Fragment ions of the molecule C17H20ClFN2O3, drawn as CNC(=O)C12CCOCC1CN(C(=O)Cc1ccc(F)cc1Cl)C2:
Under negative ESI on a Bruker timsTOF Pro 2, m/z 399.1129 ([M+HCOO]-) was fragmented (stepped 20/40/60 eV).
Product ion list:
**+++ >30%** 183.1141, 353.1077
**++ 5-30%** 168.9858
**+ <5%** 126.0918, 143.0067, 153.1030
